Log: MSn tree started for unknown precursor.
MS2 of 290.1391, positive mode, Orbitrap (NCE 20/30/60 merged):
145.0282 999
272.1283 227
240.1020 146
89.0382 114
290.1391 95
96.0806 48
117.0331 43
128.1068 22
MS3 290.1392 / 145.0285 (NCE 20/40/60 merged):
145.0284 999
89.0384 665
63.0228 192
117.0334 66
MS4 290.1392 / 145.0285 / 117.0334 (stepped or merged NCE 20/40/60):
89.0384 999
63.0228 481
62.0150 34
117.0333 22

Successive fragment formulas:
C16H20NO4+, minus C7H15NO2 gives C9H5O2+, minus CO gives C8H5O+
{"adduct": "[M+H]+", "formula": "C16H19NO4", "smiles": "c1cccc2occ(C(=O)N3CCC(O)(COC)CC3)c12"}
